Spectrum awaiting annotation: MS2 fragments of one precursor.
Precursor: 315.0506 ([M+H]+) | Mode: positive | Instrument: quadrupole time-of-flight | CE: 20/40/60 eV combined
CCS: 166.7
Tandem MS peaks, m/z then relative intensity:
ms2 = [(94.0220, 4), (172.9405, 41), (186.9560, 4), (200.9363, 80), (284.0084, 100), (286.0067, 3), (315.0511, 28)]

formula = C13H16BrFN2O
smiles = CNCC1CCCN1C(=O)c1cc(F)cc(Br)c1
name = {[1-(3-bromo-5-fluorobenzoyl)pyrrolidin-2-yl]methyl}(methyl)amine
